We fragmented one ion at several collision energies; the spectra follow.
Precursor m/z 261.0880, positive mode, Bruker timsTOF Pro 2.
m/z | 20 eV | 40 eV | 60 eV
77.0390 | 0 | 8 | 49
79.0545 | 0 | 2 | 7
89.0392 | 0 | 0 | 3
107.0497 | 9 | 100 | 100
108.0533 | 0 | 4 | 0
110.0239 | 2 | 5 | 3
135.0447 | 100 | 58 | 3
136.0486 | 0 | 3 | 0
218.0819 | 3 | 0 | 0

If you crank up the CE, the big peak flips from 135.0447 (C8H7O2+) to 107.0497 (C7H7O+).
adduct: [M+H]+
fragments: 135.0447 C8H7O2+, 107.0497 C7H7O+, 77.0390 C6H5+
formula: C13H12N2O4
smiles: Cc1ocnc1C(=O)NCc1ccc(C(=O)O)cc1
